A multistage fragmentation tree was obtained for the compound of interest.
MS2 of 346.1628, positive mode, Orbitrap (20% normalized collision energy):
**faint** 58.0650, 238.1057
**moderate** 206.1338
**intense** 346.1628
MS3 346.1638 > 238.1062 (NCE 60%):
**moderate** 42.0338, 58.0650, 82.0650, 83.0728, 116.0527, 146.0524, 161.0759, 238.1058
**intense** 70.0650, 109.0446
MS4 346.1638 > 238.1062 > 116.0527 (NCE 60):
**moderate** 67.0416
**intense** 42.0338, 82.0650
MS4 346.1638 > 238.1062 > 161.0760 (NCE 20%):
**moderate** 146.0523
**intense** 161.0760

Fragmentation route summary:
C20H25FNOS+ -(C7H8O)-> C13H17FNS+ -(C8H7F)-> C5H10NS+
C20H25FNOS+ -(C7H8O)-> C13H17FNS+ -(C2H7NS)-> C11H10F+
Adduct	[M+H]+
Formula	C20H24FNOS
Smiles	C1(CSc2ccc(OC)cc2)CN(C)CCC1c1ccc(F)cc1
